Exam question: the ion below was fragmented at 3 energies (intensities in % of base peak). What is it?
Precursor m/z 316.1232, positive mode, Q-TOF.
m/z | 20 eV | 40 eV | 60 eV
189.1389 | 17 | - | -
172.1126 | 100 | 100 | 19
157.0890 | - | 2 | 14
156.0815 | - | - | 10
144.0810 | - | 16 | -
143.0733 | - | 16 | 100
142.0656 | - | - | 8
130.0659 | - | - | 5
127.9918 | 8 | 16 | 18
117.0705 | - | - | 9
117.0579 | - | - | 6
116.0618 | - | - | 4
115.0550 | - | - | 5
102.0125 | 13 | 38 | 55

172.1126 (C12H14N+) rules the low-energy spectrum, and 143.0733 (C10H9N+) rules the high-energy one.
adduct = [M+H]+
formula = C15H17N5OS
smiles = CCc1cccc2c(CCNC(=O)Nc3nncs3)c[nH]c12
